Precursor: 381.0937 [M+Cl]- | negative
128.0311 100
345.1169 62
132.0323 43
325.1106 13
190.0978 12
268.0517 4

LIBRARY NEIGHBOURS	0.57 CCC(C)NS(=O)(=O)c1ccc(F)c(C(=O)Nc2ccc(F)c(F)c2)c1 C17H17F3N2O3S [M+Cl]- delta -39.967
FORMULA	C17H16F2N4O2
PRECURSOR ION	C17H16ClF2N4O2-
FRAGMENTS	345.1169 C17H15F2N4O2-, 325.1106 C17H14FN4O2-, 128.0311 C6H4F2N-
SMILES	CN(C)Cc1noc2ccc(NC(=O)Nc3c(F)cccc3F)cc12
INSTRUMENT	Orbitrap ID-X
COLLISION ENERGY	NCE 20
